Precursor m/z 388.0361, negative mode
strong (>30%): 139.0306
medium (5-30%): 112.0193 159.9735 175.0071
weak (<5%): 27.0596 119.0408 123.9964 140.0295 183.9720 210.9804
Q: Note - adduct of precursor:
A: [M-H]-
Q: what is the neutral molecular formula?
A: C17H13Cl2N5O2
Q: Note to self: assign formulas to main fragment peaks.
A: 175.0071 C9H4ClN2-; 139.0306 C9H3N2-
Q: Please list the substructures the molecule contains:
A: amide; benzene ring; pyridine; pyrazole; aryl chloride
Q: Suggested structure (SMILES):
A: Clc1ccc(-n2ccc(C(=O)Nc3cccc(C(=O)NC)n3)n2)c(Cl)c1
Q: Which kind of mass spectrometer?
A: Bruker timsTOF Pro 2
Q: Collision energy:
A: 60 eV
Q: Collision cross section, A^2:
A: 199.6
